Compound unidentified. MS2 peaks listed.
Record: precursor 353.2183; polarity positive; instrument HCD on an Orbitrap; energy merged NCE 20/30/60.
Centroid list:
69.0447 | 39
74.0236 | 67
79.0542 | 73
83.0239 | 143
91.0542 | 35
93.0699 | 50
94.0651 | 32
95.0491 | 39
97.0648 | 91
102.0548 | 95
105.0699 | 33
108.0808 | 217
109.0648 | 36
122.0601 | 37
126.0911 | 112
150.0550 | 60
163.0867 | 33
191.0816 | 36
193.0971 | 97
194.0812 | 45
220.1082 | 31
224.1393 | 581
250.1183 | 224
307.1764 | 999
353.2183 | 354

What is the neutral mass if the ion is [M+H]+? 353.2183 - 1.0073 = 352.2110 Da.
Candidate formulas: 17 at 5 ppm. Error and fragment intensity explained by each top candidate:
C17H28N4O4 -0.1 ppm, 100%
C15H30F2N4OS +0.5 ppm, 66%
C10H28N10O2S -2.0 ppm, 63%
C11H29N8O3P +2.8 ppm, 69%
C10H25FN10O3 +4.3 ppm, 88%
C17H28N4O4 explains the most fragment signal, so it is taken as the formula (-0.1 ppm, 6 rings plus double bonds).
Working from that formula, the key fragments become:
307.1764 C15H23N4O3+, loss of ethanol (C2H6O)
250.1183 C12H16N3O3+, loss of C5H13NO
224.1393 C11H18N3O2+, loss of C6H11NO2
108.0808 C7H10N+, loss of C10H19N3O4
83.0239 C3H3N2O+, loss of C14H26N2O3
Cleaved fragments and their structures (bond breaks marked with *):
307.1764 *CCCNC(=O)N1CC(c2nc(C)no2)C2(CCOCC2)C1
250.1183 *C(=O)N1CC(c2nc(C)no2)C2(CCOCC2)C1
224.1393 *N1CC(c2nc(C)no2)C2(CCOCC2)C1
83.0239 *c1nc(C)no1
The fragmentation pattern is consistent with CCOCCCNC(=O)N1CC(c2nc(C)no2)C2(CCOCC2)C1, formula C17H28N4O4.
Class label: Organoheterocyclic compounds > Pyrrolidines
